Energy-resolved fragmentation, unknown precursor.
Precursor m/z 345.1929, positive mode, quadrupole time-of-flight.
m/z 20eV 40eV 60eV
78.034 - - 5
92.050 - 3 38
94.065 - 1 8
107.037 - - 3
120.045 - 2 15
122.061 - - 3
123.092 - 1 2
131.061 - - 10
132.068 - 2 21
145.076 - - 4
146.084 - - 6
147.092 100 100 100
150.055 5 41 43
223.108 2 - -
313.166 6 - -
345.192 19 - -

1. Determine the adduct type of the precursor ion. [M+H]+
2. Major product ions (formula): 150.055 C8H8NO2+, 147.092 C9H11N2+, 132.068 C8H8N2+, 131.061 C8H7N2+, 120.045 C7H6NO+, 92.050 C6H6N+
3. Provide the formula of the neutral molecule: C18H24N4O3
4. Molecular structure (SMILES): C1C(OC)CC(c2nc(C)c(C)[nH]2)N1C(=O)c1ccc(C)nc1OC
5. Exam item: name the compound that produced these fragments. 3-[(2S,4R)-2-(4,5-dimethyl-1H-imidazol-2-yl)-4-methoxypyrrolidine-1-carbonyl]-2-methoxy-6-methylpyridine
